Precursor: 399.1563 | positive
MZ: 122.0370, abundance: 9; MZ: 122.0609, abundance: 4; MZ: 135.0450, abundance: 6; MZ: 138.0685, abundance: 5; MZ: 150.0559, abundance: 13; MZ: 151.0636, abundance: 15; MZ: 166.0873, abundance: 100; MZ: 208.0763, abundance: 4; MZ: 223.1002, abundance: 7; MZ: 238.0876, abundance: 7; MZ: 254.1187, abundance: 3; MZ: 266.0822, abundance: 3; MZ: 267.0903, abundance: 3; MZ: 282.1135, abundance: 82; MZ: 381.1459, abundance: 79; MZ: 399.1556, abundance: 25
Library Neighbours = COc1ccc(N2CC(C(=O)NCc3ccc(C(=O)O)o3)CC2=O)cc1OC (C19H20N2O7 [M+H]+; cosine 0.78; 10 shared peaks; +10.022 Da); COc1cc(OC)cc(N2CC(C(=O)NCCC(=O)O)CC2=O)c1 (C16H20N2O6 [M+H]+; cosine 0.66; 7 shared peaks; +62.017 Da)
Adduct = [M+H]+
Neutral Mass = 398.1478
Formula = C21H22N2O6
Neutral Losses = H2O (water) to 381.1459
Groups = carboxylic acid; amide; lactam; methoxy; benzene ring
Smiles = COc1ccc(N2CC(C(=O)NCc3cccc(C(=O)O)c3)CC2=O)cc1OC
Instrument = Bruker timsTOF Pro 2
Collision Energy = stepped 20/40/60 eV
Ccs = 193.1
